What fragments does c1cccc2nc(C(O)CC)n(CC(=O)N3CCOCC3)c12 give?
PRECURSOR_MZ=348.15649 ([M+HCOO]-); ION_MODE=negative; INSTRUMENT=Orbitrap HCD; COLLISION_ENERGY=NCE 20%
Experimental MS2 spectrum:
Mass  norm. int.  annotation
44.99790  100
175.05119  7
244.10941  13  C13H14N3O2-
302.15170  8  C16H20N3O3-
